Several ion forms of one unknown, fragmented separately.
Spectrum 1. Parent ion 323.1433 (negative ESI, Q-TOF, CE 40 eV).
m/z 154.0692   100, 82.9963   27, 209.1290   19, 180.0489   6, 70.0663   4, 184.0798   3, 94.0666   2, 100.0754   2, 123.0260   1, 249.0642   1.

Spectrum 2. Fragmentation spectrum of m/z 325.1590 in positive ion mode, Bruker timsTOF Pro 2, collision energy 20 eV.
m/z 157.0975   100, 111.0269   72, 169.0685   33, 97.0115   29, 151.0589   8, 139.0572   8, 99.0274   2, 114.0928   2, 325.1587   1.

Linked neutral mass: 324.1506 from 323.1433 as [M-H]-, 324.1517 from 325.1590 as [M+H]+
formula: C16H24N2O3S
fragments: from the [M+H]+ precursor, 169.0685 C9H13OS+; 157.0975 C7H13N2O2+; 151.0589 C9H11S+; 139.0572 C8H11S+; 97.0115 C5H5S+
smiles: CC(C)(CO)C(NC(=O)NC1CC2CCC1O2)c1cccs1
